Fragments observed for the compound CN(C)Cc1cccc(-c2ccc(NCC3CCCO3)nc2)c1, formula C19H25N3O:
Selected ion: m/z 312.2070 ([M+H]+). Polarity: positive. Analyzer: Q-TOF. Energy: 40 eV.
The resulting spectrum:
89.040=0.05
156.080=0.05
166.067=0.26
182.085=0.08
183.093=0.90
185.107=0.06
186.128=0.05
196.100=1.00
208.100=0.16
233.119=0.04
251.152=0.03
